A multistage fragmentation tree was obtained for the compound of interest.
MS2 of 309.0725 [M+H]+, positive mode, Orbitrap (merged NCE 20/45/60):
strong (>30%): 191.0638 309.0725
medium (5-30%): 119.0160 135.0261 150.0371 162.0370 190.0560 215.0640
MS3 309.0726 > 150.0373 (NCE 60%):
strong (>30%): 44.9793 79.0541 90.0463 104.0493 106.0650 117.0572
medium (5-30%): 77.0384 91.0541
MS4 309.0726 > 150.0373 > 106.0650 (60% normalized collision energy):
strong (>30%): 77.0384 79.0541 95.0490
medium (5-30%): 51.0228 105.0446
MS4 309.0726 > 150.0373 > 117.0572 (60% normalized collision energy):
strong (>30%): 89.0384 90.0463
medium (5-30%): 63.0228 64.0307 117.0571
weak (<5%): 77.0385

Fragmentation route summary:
C14H17N2O2S2+ -(C6H9NO2S)-> C8H8NS+ -(CS)-> C7H8N+
C14H17N2O2S2+ -(C6H9NO2S)-> C8H8NS+ -(HS)-> C8H7N+
Which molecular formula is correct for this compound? C14H16N2O2S2
How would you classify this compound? Amines
Suggested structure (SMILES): CN(c1nc(-c2ccccc2)cs1)C1CCS(=O)(=O)C1
